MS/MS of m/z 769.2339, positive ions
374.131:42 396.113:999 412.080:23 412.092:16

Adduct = [2M+Na]+
Formula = C22H16FN3O2
Instrument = Bruker timsTOF Pro 2
Collision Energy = 20 eV
Ccs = 263.1
